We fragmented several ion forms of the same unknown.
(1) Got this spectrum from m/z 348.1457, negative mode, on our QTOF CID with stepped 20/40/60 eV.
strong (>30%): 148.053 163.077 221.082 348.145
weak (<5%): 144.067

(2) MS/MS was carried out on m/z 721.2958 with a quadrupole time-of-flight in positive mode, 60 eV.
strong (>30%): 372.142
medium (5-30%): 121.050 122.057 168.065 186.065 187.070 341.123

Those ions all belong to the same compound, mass 349.1530 from 348.1457 as [M-H]-, 349.1533 from 721.2958 as [2M+Na]+.
Which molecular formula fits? C18H23NO6. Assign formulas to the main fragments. from the [2M+Na]+ precursor, 372.142 C18H23NNaO6+; 186.065 C10H11NaO2+; 168.065 C8H10NO3+; 122.057 C5H9NNaO+. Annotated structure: CC=Cc1ccc(OCC(=O)N2CCOC(CC(=O)O)C2)c(OC)c1.
